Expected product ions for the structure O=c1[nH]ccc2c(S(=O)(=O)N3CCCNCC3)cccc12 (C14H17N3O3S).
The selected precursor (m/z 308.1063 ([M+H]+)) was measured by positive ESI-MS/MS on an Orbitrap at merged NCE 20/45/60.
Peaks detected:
- over 30%: 308.1070 [C14H18N3O3S+], 99.0916 [C5H11N2+]
- 5 to 30%: 70.0650 [C4H8N+], 68.0493 [C4H6N+], 44.0494 [C2H6N+], 144.0445 [C9H6NO+], 58.0650 [C3H8N+], 162.0553, 69.0572 [C4H7N+], 85.0759 [C4H9N2+], 146.0601 [C9H8NO+], 117.0335, 56.0494 [C3H6N+], 160.0396, 57.0572 [C3H7N+]
